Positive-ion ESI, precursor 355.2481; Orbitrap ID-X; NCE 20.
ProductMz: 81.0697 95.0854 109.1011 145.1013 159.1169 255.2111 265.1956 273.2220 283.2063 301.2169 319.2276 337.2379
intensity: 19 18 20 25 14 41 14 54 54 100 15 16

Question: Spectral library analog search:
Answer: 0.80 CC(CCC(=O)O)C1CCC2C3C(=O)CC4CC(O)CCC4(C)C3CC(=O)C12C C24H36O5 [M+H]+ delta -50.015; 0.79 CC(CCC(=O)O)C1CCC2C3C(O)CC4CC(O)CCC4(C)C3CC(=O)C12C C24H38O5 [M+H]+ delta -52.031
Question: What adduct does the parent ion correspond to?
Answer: [M+H]+
Question: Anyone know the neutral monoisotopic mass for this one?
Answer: 354.2406
Question: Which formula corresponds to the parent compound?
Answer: C20H34O5
Question: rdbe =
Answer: 4
Question: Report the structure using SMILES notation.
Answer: CC1CCC2(CO)C(C(=O)O)=CCCC2C1(C)CCC(CO)CCO
